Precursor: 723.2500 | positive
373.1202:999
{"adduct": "[2M+Na]+", "formula": "C17H22N2O4S", "precursor_ion": "C34H44N4NaO8S2+", "rdbe": "8", "instrument": "Bruker timsTOF Pro 2", "collision_energy": "20 eV", "ccs": "251.7"}
